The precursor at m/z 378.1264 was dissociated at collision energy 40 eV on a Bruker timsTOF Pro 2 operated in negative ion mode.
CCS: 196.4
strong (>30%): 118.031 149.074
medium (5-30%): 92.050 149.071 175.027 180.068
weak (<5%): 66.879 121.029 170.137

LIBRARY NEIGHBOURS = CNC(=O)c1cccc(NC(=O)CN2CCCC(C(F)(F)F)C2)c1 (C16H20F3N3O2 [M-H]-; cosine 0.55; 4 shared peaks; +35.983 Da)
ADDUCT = [M-H]-
FORMULA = C21H18FN3O3
FRAGMENTS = 149.071 C8H9N2O-, 121.029 C7H5O2-, 92.050 C6H6N-
GROUPS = amide; benzene ring; pyridine; aryl fluoride
NAME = 2-[(2-fluorophenyl)methoxy]-N-[3-(methylcarbamoyl)phenyl]pyridine-3-carboxamide
SMILES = c1cnc(OCc2ccccc2F)c(C(=O)Nc2cccc(C(=O)NC)c2)c1
